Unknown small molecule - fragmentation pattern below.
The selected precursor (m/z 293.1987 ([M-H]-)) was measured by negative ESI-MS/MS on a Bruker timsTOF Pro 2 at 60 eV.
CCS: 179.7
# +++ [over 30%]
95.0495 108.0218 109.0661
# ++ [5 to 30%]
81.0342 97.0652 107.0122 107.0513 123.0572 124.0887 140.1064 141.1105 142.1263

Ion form [M-H]-; neutral M computed as 293.1987 + 1.0073 = 294.2060.
10 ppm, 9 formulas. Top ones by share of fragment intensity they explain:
C8H26N10S -1.0 ppm, 72%
C15H26N4O2 +1.4 ppm, 94%
C10H27ClN8 +4.3 ppm, 43%
C8H23FN10O +6.6 ppm, 63%
C13H25F3N4 +9.7 ppm, 72%
m/z 108.0218 fits C15H26N4O2 (as C4H2N3O-) and rules out C8H26N10S.
Preferred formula C15H26N4O2 -- +1.4 ppm, RDBE 5, strongest fragment support.
MS2 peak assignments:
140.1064 C8H14NO-, loss of C7H11N3O
124.0887 C6H10N3-, loss of C9H15NO2
123.0572 C6H7N2O-, loss of C9H18N2O
109.0661 C7H9O-, loss of C8H16N4O
108.0218 C4H2N3O-, loss of C11H23NO
107.0513 C7H7O-, loss of C8H18N4O
97.0652 C6H9O-, loss of C9H16N4O
95.0495 C6H7O-, loss of C9H18N4O
81.0342 C5H5O-, loss of C10H20N4O
Output: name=1-[(2-hydroxycyclohexyl)methyl]-1-methyl-3-(1-propyl-1H-pyrazol-4-yl)urea; formula=C15H26N4O2; smiles=N(C)(CC1CCCCC1O)C(=O)Nc1cnn(CCC)c1
